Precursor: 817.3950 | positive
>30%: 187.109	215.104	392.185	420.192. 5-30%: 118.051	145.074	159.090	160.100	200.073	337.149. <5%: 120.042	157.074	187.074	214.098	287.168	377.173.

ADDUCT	[2M+Na]+
FORMULA	C20H24FN7O
SMILES	Cc1nnnn1C(Cc1ccc(F)cc1)C(=O)N1CCC(Cc2cnn(C)c2)C1
INSTRUMENT	Bruker timsTOF Pro 2
COLLISION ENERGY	60 eV
CCS	276.0
